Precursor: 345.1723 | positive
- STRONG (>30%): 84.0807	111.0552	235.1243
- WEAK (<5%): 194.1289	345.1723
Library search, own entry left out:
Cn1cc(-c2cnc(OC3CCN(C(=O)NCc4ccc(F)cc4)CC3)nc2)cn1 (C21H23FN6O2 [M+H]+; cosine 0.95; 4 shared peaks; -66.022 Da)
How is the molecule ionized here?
[M+H]+
Which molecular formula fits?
C18H21FN4O2
Deduce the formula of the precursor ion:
C18H22FN4O2+
Do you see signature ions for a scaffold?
84.0807 = tetrahydropyridinium (piperidine type)
Substructures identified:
urea, benzene ring, piperidine, pyrimidine, aryl fluoride
Tentative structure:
Cc1nccc(OC2CCN(C(=O)NCc3ccc(F)cc3)CC2)n1
Instrument:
Orbitrap ID-X
Energy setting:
NCE 15
